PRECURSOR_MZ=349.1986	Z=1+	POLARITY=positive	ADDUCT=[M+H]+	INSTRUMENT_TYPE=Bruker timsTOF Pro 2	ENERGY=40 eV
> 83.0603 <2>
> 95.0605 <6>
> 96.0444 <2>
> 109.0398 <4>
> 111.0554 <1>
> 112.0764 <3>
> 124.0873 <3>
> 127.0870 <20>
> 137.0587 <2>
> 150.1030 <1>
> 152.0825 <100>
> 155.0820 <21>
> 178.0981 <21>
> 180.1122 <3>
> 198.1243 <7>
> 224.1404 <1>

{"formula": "C16H24N6O3", "smiles": "COc1ccnc(N2CCN(CCN3C(=O)NC(C)(C)C3=O)CC2)n1"}
